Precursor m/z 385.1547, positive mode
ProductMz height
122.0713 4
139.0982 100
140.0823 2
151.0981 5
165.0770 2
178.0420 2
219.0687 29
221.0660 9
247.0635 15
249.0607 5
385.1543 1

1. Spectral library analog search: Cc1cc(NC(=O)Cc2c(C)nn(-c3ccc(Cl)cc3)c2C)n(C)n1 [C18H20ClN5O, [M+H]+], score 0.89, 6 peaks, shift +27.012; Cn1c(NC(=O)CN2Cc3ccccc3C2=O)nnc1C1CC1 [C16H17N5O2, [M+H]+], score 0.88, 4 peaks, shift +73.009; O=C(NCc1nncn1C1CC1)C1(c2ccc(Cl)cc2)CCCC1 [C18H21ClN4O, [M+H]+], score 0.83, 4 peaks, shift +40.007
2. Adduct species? [M+H]+
3. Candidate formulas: C19H21ClN6O (+2.3 ppm), C11H24F4N4O4S (+5.2 ppm), C18H22F2N2O5 (-5.9 ppm), C9H24F3N6O5P (-6.2 ppm); 114 CHNOPSFCl formulas within 10 ppm
4. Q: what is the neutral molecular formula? C19H21ClN6O
5. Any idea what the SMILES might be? Cc1nn(-c2ccc(Cl)cc2)c(C)c1CC(=O)Nc1nccc(N(C)C)n1
6. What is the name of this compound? 2-[1-(4-chlorophenyl)-3,5-dimethyl-1H-pyrazol-4-yl]-N-[4-(dimethylamino)pyrimidin-2-yl]acetamide
7. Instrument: Bruker timsTOF Pro 2
8. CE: 40 eV
9. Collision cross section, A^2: 199.2
